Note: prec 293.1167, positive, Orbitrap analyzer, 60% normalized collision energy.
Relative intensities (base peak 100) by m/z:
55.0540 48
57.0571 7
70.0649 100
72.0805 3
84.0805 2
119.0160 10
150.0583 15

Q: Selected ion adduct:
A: [M+H]+
Q: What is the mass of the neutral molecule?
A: 292.1093
Q: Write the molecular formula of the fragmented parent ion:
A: C11H21N2O5S+
Q: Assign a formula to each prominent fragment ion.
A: 150.0583 C5H12NO2S+; 119.0160 C4H7O2S+; 70.0649 C4H8N+; 57.0571 C3H7N+; 55.0540 C4H7+
Q: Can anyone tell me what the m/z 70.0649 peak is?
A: C4H8N+
Q: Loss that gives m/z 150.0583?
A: C6H9NO3
Q: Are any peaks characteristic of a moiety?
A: 72.0805 = valine immonium
Q: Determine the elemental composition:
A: C11H20N2O5S
Q: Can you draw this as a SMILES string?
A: CC(C)C(NC(=O)N(C)C1CCS(=O)(=O)C1)C(=O)O
Q: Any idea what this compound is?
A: (2R)-2-{[(1,1-dioxo-1lambda6-thiolan-3-yl)(methyl)carbamoyl]amino}-3-methylbutanoic acid
